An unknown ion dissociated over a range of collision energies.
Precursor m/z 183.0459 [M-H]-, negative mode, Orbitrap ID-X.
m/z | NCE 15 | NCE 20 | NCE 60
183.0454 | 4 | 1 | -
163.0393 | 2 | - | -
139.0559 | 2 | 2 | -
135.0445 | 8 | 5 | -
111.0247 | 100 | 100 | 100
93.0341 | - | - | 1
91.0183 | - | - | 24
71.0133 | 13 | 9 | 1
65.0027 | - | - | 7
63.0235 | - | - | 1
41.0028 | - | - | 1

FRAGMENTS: 111.0247 C6H4FO-, 91.0183 C6H3O-, 71.0133 C3H3O2-
FORMULA: C9H9FO3
SMILES: CC(Oc1ccccc1F)C(=O)O
NAME: 2-(2-fluorophenoxy)propanoic acid
